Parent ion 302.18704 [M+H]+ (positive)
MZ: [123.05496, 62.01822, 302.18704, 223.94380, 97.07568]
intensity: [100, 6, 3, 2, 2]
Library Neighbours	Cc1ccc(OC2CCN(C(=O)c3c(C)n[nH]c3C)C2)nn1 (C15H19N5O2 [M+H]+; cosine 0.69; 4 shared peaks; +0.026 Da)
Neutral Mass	301.1790
Candidate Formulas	C12H26F3N3S (-0.6 ppm), C14H24FN3O3 (-1.3 ppm), C17H23N3O2 (+2.4 ppm); 9 CHNOPSFCl formulas within 5 ppm
Formula	C17H23N3O2
Smiles	COc1ccc(C(C)(C)C)cc1NC(=O)c1cnn(C)c1C
Instrument	Orbitrap ID-X
Collision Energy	30% (normalized)
